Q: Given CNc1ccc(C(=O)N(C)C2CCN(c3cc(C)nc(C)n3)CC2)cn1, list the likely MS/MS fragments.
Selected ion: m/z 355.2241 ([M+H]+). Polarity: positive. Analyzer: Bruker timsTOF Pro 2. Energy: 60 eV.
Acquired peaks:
strong (>30%): 80.050 [C5H6N+] 107.061 [C6H7N2+] 135.056 [C7H7N2O+] 136.088 [C7H10N3+]
medium (5-30%): 162.102
weak (<5%): 66.034 [C4H4N+] 81.071 [C6H9+] 82.055 84.082 [C5H10N+] 95.061 [C5H7N2+] 106.054 [C6H6N2+] 108.070 [C6H8N2+] 135.092 [C8H11N2+] 148.090 164.084 [C8H10N3O+] 190.136 [C11H16N3+]
CCS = 196.7
